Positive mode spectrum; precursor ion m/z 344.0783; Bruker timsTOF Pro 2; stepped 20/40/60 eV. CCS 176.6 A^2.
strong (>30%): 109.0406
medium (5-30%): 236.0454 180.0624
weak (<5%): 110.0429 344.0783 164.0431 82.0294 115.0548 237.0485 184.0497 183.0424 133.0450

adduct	[M+H]+
candidate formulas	C15H13ClF3N3O (+3.2 ppm), C12H19F2NO4S2 (-3.9 ppm), C17H13NO7 (+5.3 ppm), C12H13F4NO6 (+9.1 ppm); 93 CHNOPSFCl formulas within 10 ppm
formula	C15H13ClF3N3O
fragments	236.0454 C10H10ClF3N+; 180.0624 C10H8F2N+
smiles	Cc1[nH]ncc1C(=O)NC1(c2cc(C(F)(F)F)ccc2Cl)CC1
